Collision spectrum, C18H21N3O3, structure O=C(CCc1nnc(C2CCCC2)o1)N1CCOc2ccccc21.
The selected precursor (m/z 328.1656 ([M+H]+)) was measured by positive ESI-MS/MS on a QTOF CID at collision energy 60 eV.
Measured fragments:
# big peaks
67.055 [C5H7+],69.071 [C5H9+],71.025 [C2H3N2O+],72.045 [C3H6NO+],77.040 [C6H5+],82.030 [C4H4NO+],94.066 [C6H8N+],97.040 [C4H5N2O+],100.040 [C4H6NO2+],106.065 [C7H8N+],123.092 [C7H11N2+],125.035 [C5H5N2O2+],134.061 [C8H8NO+],136.076 [C8H10NO+],139.087 [C7H11N2O+],148.077 [C9H10NO+]
